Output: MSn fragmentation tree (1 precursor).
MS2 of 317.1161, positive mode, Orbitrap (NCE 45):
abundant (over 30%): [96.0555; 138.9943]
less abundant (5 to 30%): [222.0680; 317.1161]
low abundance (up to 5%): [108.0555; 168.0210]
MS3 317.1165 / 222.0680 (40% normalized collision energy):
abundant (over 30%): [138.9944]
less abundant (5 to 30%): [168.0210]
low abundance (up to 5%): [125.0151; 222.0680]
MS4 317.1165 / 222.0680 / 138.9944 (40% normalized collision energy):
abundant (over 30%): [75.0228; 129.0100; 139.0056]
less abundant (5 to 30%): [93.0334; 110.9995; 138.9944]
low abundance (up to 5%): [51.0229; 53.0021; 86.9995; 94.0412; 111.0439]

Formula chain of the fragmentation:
C16H18ClN4O+, minus C4H5N3 gives C12H13ClNO+, minus C5H9N gives C7H4ClO+
1. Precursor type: [M+H]+
2. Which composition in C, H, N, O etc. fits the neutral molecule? C16H17ClN4O
3. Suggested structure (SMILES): O=C(c1ccccc1Cl)N1CCC(Nc2ccncn2)CC1
